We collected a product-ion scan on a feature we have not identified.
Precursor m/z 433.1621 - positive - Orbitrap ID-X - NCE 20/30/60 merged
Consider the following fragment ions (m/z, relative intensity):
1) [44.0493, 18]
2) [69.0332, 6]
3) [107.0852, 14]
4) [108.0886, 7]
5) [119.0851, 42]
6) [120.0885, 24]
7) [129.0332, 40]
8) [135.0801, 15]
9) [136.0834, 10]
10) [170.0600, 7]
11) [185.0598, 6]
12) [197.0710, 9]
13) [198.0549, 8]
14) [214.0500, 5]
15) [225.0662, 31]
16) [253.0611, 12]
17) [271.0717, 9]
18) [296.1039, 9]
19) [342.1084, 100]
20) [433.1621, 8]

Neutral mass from [M+H]+: 433.1621 - 1.0073 = 432.1548 Da.
Candidates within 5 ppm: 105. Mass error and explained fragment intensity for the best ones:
C14H22ClFN10O3 -0.2 ppm, 94%
C13H22FN10O4P +0.3 ppm, 100%
C22H20N6O4 +0.5 ppm, 100%
C17H23F3N6O2S -1.6 ppm, 92%
Tie-break: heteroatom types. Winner C22H20N6O4 (+0.5 ppm, RDBE 16); runner-up C13H22FN10O4P needs more element kinds.
Fragments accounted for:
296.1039 C16H14N3O3+, loss of C6H7N3O
253.0611 C14H9N2O3+, loss of C8H12N4O
225.0662 C13H9N2O2+, loss of C9H12N4O2
197.0710 C12H9N2O+, loss of C10H12N4O3
129.0332 C9H5O+, loss of C13H16N6O3
44.0493 C2H6N+, loss of C20H15N5O4
Suggested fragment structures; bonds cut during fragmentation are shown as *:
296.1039 *c1cc(Oc2cnc(C(=O)N(C)C)nc2)c2cc(C)oc2c1
225.0662 *c1cc(Oc2cnc(*)nc2)c2cc(C)oc2c1
129.0332 *c1cc(*)c2cc(C)oc2c1
Output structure Cc1cnc(NC(=O)c2cc(Oc3cnc(C(=O)N(C)C)nc3)c3cc(C)oc3c2)cn1, formula C22H20N6O4.
